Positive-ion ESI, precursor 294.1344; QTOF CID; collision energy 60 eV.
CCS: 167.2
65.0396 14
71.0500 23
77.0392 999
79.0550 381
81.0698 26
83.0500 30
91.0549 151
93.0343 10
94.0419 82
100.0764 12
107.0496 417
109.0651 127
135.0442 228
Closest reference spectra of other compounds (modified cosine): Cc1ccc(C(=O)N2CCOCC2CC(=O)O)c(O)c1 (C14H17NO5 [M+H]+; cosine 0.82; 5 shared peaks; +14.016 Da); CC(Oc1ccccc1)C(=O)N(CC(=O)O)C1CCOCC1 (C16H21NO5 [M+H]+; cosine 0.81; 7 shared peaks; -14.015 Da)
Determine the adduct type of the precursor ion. [M+H]+
Which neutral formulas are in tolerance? C15H19NO5 (+2.7 ppm), C8H17ClFN9 (-2.8 ppm), C10H20ClN5O3 (+5.7 ppm), C15H20ClN3O (-8.1 ppm); 23 CHNOPSFCl formulas within 10 ppm
Elemental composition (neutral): C15H19NO5
What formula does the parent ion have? C15H20NO5+
Peak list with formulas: 135.0442 C8H7O2+, 107.0496 C7H7O+, 91.0549 C7H7+, 79.0550 C6H7+, 77.0392 C6H5+
Assigned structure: Cc1ccc(C(=O)NC2(CC(=O)O)CCOCC2)cc1O
